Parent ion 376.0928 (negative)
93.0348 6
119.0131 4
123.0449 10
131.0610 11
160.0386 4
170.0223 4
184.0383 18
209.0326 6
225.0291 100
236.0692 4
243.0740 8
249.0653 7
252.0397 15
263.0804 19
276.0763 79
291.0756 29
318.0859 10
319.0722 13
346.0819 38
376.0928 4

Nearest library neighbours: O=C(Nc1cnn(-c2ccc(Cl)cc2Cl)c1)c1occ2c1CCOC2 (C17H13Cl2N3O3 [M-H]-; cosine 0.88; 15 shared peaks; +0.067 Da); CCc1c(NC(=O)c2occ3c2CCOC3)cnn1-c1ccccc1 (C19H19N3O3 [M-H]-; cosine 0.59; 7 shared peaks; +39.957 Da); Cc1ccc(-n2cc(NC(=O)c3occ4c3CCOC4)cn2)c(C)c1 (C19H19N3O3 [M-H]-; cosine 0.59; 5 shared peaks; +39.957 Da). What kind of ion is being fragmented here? [M-H]-. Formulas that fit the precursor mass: C21H16FN3OS (+0.7 ppm), C13H20FN5O3S2 (+2.4 ppm), C18H14F3N3O3 (+3.6 ppm); 128 CHNOPSFCl formulas within 10 ppm. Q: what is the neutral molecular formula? C18H14F3N3O3. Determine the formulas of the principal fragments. 346.0819 C17H11F3N3O2-, 276.0763 C14H9F3N3-, 252.0397 C11H5F3N3O-. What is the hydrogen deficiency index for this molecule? 12. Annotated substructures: amide, benzene ring, furan, pyrazole, trifluoromethyl. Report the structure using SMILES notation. c1c(NC(=O)c2occ3c2CCOC3)cnn1-c1cccc(C(F)(F)F)c1. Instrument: Bruker timsTOF Pro 2. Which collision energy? 40 eV. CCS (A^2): 191.2.
